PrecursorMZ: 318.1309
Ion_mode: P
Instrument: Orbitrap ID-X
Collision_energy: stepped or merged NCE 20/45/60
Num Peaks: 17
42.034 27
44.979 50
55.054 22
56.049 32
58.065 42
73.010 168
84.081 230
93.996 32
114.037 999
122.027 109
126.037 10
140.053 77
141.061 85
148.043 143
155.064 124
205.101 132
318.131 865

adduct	[M+H]+
formula	C13H23N3O2S2
smiles	Cc1nc(C)c(C(C)N(C)S(=O)(=O)N2CCCCC2)s1
